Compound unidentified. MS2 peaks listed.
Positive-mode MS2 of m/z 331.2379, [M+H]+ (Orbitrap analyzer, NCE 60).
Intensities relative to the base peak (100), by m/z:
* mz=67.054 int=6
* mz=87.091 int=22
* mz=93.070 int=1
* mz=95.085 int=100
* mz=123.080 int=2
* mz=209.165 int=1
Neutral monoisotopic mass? 330.2307
Note: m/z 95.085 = C7H11+
Provide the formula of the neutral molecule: C20H30N2O2
Structure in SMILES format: C1C2CCC1C(C(=O)N1CCN(C(=O)C3CC4CCC3C4)CC1)C2
Proposed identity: piperazine-1,4-diylbis(bicyclo[2.2.1]hept-2-ylmethanone)
